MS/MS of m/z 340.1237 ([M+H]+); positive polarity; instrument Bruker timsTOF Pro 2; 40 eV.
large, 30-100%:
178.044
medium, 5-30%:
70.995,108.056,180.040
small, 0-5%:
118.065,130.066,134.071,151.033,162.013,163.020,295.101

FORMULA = C17H17N5OS
SMILES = Cn1cc(-c2nc(CN3c4ccccc4CC3C(N)=O)cs2)cn1
